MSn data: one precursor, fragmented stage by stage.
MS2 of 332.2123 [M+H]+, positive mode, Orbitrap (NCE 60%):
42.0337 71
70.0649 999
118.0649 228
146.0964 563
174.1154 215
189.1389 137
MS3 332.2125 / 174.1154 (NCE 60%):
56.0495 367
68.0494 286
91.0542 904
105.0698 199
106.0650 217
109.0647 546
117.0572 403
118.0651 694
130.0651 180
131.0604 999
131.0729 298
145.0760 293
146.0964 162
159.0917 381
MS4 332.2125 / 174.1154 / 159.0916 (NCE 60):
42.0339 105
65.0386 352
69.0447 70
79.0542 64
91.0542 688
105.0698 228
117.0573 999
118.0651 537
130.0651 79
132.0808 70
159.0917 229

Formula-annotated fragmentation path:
C22H26N3+, minus C11H12N gives C11H14N2+, minus CH3 gives C10H11N2+
1. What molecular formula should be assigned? C22H25N3
2. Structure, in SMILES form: Cc1cccc(N2CCN(CCc3ccc4ccccc4n3)CC2)c1
3. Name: Centhaquine
